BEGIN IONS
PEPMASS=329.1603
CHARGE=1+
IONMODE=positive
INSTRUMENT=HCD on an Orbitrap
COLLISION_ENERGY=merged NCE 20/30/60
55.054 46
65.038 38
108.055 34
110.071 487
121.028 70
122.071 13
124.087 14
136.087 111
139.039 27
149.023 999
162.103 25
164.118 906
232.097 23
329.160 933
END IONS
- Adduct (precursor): [M+H]+
- Candidate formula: C17H20N4O3
- Which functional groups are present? amide; aniline nitrogen; benzene ring; piperidine; pyrazole
- Assigned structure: Cc1cc(N2CCC(NC(=O)c3ccc4c(c3)OCO4)CC2)n[nH]1
